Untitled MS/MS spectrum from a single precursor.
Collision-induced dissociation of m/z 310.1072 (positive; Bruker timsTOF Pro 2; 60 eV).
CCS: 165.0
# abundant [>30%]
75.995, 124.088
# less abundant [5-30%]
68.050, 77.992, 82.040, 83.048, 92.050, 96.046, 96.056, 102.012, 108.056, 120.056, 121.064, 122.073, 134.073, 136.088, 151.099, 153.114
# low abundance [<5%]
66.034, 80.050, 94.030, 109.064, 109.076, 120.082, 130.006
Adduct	[M+H]+
Neutral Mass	309.0993
Precursor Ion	C13H17ClN5O2+
Fragments	153.114 C7H13N4+; 151.099 C7H11N4+; 124.088 C6H10N3+; 108.056 C5H6N3+; 96.056 C4H6N3+; 83.048 C5H7O+; 82.040 C3H4N3+; 75.995 C2H3ClN+
Formula	C13H16ClN5O2
Rdbe	8
Groups	amide; piperidine; aryl chloride
Smiles	Cc1noc(Cl)c1CC(=O)N1CCCC(c2nnc[nH]2)C1
Name	2-(5-chloro-3-methyl-1,2-oxazol-4-yl)-1-[3-(4H-1,2,4-triazol-3-yl)piperidin-1-yl]ethan-1-one
